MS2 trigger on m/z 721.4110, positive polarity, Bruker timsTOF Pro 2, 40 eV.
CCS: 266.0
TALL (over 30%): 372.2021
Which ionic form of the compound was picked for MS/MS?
[2M+Na]+
Monoisotopic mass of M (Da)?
349.2114
Formula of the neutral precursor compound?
C17H27N5O3
Ion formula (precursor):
C34H54N10NaO6+
